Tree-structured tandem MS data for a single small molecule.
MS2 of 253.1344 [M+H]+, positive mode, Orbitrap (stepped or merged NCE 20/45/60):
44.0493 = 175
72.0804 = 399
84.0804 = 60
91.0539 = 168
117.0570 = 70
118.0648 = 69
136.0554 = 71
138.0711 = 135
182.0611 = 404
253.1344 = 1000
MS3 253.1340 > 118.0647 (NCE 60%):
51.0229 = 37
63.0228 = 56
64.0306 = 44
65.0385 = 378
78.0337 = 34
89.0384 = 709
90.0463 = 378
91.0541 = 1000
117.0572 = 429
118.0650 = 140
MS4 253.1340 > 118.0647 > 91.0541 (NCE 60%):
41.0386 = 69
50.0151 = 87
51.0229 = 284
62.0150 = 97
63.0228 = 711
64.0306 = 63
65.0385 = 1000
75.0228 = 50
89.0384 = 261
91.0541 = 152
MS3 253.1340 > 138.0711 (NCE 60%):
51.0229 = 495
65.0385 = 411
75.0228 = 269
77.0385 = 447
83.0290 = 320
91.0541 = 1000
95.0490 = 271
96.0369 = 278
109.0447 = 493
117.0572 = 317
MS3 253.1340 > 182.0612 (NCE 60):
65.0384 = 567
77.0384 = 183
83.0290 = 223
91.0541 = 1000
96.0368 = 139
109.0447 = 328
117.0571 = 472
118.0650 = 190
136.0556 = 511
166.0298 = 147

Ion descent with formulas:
C13H18FN2O2+ -(C5H10FNO2)-> C8H8N+ -(CHN)-> C7H7+
C13H18FN2O2+ -(C5H9NO2)-> C8H9FN+
C13H18FN2O2+ -(C4H9N)-> C9H9FNO2+
{"formula": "C13H17FN2O2", "smiles": "CCN1CCN(c2ccc(C(=O)O)cc2F)CC1"}
